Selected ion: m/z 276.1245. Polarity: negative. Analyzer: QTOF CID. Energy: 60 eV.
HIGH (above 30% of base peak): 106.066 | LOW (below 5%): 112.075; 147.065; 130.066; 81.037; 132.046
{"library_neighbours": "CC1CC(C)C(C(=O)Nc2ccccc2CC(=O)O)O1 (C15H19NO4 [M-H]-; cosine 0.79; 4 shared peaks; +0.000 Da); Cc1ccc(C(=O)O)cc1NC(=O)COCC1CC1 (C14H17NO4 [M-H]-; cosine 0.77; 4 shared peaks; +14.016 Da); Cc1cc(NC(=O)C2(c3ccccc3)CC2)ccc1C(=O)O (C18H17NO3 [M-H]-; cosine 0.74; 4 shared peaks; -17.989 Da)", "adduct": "[M-H]-", "formula": "C15H19NO4", "smiles": "Cc1ccc(C(=O)O)cc1NC(=O)CCC1CCCO1"}
